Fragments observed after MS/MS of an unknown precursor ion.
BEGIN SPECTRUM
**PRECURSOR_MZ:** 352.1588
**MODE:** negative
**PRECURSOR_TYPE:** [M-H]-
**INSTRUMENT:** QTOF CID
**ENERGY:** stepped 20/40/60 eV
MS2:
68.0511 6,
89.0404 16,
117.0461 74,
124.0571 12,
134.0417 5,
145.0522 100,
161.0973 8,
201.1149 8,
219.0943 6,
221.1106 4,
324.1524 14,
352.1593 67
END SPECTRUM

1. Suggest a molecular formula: C19H20FN5O
2. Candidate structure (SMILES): Cc1ccc(F)cc1NC(=O)C(C(C)C)n1nnc(-c2ccccc2)n1
